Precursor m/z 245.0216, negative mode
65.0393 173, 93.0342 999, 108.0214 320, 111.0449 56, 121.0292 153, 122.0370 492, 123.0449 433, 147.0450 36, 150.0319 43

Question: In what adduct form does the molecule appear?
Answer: [M+Cl]-
Question: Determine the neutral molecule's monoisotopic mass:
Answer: 210.0528
Question: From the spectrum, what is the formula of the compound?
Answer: C10H10O5
Question: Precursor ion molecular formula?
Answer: C10H10ClO5-
Question: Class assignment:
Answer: Benzene and substituted derivatives / Benzoic acids and derivatives
Question: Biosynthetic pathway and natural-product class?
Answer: Shikimates and Phenylpropanoids > Coumarins
Question: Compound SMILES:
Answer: CC1OC(=O)c2c(O)ccc(O)c2C1O
Question: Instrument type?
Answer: Orbitrap ID-X
Question: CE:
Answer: 60% (normalized)
